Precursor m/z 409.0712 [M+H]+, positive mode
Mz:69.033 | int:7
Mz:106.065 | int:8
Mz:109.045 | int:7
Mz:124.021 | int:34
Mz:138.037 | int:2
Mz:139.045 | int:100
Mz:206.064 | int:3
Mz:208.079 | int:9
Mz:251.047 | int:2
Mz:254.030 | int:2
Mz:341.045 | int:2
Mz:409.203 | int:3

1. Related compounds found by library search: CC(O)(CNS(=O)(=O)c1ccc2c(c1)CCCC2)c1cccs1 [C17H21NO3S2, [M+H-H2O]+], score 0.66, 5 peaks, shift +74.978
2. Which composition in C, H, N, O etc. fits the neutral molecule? C18H20N2O3S3
3. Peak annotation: 208.079 C11H14NOS+, 139.045 C7H9NS+, 124.021 C6H6NS+, 106.065 C7H8N+, 69.033 C4H5O+
4. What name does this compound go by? 5-CYCLOPROPANECARBONYL-N-[2-(METHYLSULFANYL)PHENYL]-4H,5H,6H,7H-THIENO[3,2-C]PYRIDINE-2-SULFONAMIDE
5. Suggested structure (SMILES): CSc1ccccc1NS(=O)(=O)c1cc2c(s1)CCN(C(=O)C1CC1)C2
6. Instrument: Orbitrap ID-X
7. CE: stepped or merged NCE 20/30/60
